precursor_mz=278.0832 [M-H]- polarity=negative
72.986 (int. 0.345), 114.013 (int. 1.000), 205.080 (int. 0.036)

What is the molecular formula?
C10H13N7OS
To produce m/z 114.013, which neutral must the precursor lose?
C7H8N4O
Rings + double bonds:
8
Predicted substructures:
urea
Identify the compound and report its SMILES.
Cc1nnc(NC(=O)NCc2nnc3n2CCC3)s1
Instrument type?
Bruker timsTOF Pro 2
Collision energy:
40 eV
CCS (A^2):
165.1
